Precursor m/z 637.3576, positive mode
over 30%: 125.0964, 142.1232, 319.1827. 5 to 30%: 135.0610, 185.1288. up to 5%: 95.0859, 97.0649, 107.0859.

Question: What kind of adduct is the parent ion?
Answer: [2M+H]+
Question: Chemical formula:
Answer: C18H23FN2O2
Question: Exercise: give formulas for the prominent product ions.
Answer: 185.1288 C9H17N2O2+; 142.1232 C8H16NO+; 135.0610 C9H8F+; 125.0964 C8H13O+
Question: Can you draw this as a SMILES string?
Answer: Fc1ccc2c(c1)C(NC(=O)NC1C3CCOC3C1(C)C)CC2
Question: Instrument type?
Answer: Bruker timsTOF Pro 2
Question: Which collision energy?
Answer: 20/40/60 eV combined
Question: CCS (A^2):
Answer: 254.6
